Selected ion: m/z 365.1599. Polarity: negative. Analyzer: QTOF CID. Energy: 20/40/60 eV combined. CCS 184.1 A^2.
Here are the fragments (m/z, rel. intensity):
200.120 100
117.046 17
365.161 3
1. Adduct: [M-H]-
2. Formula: C18H21F3N4O
3. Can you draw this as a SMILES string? O=C(NC1CC(C(F)(F)F)C1)N1CCCCC1c1nc2ccccc2[nH]1
4. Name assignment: 2-(1H-1,3-benzodiazol-2-yl)-N-[3-(trifluoromethyl)cyclobutyl]piperidine-1-carboxamide
